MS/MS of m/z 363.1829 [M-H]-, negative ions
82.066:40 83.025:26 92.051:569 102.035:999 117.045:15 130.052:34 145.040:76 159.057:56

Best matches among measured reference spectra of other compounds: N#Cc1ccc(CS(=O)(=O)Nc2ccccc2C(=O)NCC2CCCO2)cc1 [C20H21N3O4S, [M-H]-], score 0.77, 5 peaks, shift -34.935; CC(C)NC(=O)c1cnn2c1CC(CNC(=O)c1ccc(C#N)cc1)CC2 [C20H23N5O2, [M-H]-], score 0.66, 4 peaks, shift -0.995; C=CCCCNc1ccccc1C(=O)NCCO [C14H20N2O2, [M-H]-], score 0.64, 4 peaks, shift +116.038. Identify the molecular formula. C21H24N4O2. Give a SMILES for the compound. n1nc(C)oc1-c1cccc(C(=O)NCC(Nc2ccccc2)C(C)C)c1. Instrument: Bruker timsTOF Pro 2. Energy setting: 60 eV. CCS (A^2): 199.3.
